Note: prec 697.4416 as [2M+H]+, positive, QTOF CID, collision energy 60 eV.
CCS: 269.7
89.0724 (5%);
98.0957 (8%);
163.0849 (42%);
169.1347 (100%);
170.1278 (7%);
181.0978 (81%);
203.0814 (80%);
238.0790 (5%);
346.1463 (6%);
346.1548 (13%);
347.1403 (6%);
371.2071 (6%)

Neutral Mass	348.2161
Formula	C18H28N4O3
Smiles	CCNC(=O)NC1CCC(OC(=O)c2nc(C)n3c2CCCC3)CC1
